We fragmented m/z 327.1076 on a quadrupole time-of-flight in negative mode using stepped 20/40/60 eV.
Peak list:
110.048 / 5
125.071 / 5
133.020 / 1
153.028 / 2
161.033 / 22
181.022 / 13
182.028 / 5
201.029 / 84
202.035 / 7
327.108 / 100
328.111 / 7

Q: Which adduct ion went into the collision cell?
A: [M-H]-
Q: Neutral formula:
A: C14H15F3N4O2
Q: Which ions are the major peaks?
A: 201.029 C8H4F3N2O-; 181.022 C8H3F2N2O-; 161.033 C6H4F3N2-; 125.071 C6H9N2O-; 110.048 C5H6N2O-
Q: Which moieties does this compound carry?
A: amide; pyridine; pyrazole; trifluoromethyl
Q: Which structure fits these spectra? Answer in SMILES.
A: Cc1nn(C)c(C)c1OCC(=O)Nc1cc(C(F)(F)F)ccn1
